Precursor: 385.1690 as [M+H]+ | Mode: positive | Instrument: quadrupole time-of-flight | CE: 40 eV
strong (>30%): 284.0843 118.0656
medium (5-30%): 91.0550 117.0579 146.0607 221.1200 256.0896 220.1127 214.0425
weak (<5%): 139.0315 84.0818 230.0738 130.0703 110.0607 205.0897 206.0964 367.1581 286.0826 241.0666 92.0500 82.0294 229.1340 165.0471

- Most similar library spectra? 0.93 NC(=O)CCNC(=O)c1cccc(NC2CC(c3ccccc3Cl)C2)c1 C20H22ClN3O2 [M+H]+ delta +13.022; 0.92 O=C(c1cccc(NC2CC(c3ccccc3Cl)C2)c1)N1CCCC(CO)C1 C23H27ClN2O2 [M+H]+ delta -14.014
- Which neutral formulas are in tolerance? C12H25F5N4O2S (-0.3 ppm), C22H25ClN2O2 (+3.3 ppm), C12H20F4N8O2 (-7.3 ppm), C14H22FN8O2P (+7.8 ppm), C20H24ClF3N2 (+9.7 ppm); 96 CHNOPSFCl formulas within 10 ppm
- Which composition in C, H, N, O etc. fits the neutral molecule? C22H25ClN2O2
- Do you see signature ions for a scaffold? 91.0550 = benzyl/tropylium; 84.0818 = tetrahydropyridinium (piperidine type)
- Annotation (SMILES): C1(O)CCCN(C(=O)c2cccc(NC3CC(c4ccccc4Cl)C3)c2)C1
